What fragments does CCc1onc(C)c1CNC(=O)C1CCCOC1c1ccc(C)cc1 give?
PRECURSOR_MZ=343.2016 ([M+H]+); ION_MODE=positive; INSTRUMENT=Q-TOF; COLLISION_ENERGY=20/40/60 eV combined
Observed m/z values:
124.076:100 "C7H10NO+",167.082:42 "C8H11N2O2+",203.107:27 "C13H15O2+",159.118:18 "C12H15+",105.071:13 "C8H9+",300.196:11,343.202:10 "C20H27N2O3+",112.076:9 "C6H10NO+"
CCS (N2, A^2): 179.3
